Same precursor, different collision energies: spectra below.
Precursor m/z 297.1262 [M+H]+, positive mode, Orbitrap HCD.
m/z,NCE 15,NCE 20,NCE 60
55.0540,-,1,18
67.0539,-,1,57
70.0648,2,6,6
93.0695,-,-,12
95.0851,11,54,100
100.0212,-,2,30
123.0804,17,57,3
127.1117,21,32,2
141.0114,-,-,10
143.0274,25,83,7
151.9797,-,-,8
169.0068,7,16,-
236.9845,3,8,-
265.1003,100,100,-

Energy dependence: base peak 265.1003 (C13H17N2O2S+) at low CE -> 95.0851 (C7H11+) at high CE.
Q: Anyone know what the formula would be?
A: C14H20N2O3S
Q: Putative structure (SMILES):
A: COC1(C(=O)Nc2csc(C(N)=O)c2)CCCCCC1
